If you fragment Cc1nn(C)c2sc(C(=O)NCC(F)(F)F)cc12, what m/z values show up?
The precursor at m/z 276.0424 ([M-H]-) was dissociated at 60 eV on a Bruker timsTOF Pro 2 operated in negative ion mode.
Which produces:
MZ,Int.,Annotation
76.000,4,C2F2N-
93.974,3,
94.982,65,
103.995,2,C3F2NO-
119.059,4,
120.986,4,
135.002,20,C6H3N2S-
136.010,100,C6H4N2S-
151.033,13,C7H7N2S-
CCS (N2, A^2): 169.0
